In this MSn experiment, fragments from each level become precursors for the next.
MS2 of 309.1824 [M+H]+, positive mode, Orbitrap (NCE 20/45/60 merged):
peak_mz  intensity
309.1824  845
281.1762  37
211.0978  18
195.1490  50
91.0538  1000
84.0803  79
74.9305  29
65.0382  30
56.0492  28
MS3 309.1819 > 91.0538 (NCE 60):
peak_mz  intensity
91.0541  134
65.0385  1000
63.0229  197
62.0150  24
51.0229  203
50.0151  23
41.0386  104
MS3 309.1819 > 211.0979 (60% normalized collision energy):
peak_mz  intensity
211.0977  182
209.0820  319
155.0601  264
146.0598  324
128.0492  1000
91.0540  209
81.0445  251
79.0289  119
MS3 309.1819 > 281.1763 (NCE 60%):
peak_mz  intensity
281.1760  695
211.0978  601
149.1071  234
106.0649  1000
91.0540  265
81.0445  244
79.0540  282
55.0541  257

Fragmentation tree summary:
C17H21N6+ -(C10H14N6)-> C7H7+
C17H21N6+ -(N2)-> C17H21N4+
Question: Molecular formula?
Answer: C17H20N6
Question: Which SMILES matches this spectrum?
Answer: CC1CCN(c2ncnc3c2nnn3Cc2ccccc2)CC1
